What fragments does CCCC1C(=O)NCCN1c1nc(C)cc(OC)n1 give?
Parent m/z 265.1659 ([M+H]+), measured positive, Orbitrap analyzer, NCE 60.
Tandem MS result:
peak_mz    Rel. Int.
42.034     4
55.054     4
56.049     14
68.049     3
82.065     11
83.024     3
83.060     19
84.044     8
85.076     3
98.096     4
100.086    4
109.076    35
110.060    11
111.055    6
123.055    15
123.079    4
140.081    4
150.066    3
151.074    13
166.097    100
